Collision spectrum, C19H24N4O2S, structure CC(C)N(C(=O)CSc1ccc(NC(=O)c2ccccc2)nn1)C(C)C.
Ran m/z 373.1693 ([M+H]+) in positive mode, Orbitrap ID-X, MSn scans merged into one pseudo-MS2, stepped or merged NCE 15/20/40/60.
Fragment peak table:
Major (> 30 %): 105.033 244.054 272.049 | Moderate (5–30 %): 51.023 77.038 95.049 141.012 373.169
